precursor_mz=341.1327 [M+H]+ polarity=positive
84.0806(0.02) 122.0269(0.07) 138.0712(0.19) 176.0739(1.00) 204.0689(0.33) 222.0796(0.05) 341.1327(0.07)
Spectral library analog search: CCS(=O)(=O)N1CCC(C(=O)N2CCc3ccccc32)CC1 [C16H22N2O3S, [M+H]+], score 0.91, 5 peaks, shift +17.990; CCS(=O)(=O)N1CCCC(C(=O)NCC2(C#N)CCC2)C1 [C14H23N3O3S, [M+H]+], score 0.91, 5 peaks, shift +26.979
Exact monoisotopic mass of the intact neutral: 340.1257
Which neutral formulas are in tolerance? C16H21FN2O3S (-0.8 ppm), C19H17F5 (+1.1 ppm), C10H22FN6O2PS (+2.2 ppm), C24H17FO (-2.7 ppm), C18H25ClO2S (-2.8 ppm); 34 CHNOPSFCl formulas within 5 ppm
Which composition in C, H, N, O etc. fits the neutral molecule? C16H21FN2O3S
Fragment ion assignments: 204.0689 C8H14NO3S+; 176.0739 C7H14NO2S+; 138.0712 C8H9FN+; 122.0269 C3H8NO2S+
Structural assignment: CCS(=O)(=O)N1CCC(C(=O)N2CCc3cc(F)ccc32)CC1
Which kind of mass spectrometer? Orbitrap ID-X
Collision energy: NCE 20
